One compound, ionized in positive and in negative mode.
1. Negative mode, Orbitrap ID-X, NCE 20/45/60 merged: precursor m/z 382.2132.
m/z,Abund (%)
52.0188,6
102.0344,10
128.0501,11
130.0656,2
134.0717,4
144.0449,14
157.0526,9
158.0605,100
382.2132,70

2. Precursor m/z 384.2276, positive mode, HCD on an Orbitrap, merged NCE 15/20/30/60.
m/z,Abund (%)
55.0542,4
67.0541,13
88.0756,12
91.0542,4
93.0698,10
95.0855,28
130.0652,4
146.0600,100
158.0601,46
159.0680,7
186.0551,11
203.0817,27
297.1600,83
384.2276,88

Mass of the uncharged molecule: 383.2205 from 382.2132 as [M-H]-, 383.2203 from 384.2276 as [M+H]+.
What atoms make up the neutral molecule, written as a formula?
C22H29N3O3
Note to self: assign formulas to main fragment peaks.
from the [M-H]- precursor, 158.0605 C10H8NO-; 157.0526 C10H7NO-; 144.0449 C9H6NO-; 128.0501 C9H6N-; 52.0188 C3H2N-
Identify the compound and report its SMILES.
O=C(Cn1ccc(=O)c2ccccc21)NCC1(N2CCOCC2)CCCCC1
